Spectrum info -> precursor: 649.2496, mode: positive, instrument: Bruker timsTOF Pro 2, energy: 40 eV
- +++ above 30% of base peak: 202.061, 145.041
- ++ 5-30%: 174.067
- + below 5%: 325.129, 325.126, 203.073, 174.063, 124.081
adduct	[2M+H]+
neutral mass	324.1222
formula	C17H16N4O3
rdbe	12
smiles	COc1cccc(NC(=O)CNC(=O)c2ccc3[nH]ncc3c2)c1
